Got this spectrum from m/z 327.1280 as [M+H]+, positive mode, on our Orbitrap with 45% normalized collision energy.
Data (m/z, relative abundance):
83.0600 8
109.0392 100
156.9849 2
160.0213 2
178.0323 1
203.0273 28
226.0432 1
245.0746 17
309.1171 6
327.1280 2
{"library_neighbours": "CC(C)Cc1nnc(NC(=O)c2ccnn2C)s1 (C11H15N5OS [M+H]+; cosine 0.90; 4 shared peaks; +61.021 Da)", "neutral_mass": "326.1201", "candidate_formulas": "C13H21ClF2N2O3 (-0.5 ppm), C18H24Cl2O (+0.9 ppm), C17H18N4OS (+1.8 ppm), C14H16F6N2 (-3.2 ppm), C22H15FN2 (-3.7 ppm); 23 CHNOPSFCl formulas within 5 ppm", "formula": "C17H18N4OS", "fragments": "309.1171 C17H17N4S+, 245.0746 C13H13N2OS+, 203.0273 C10H7N2OS+, 109.0392 C5H5N2O+, 83.0600 C4H7N2+", "neutral_losses": "H2O (water) to 309.1171", "smiles": "CC(C)c1ccc(-c2csc(NC(=O)c3ccnn3C)n2)cc1"}
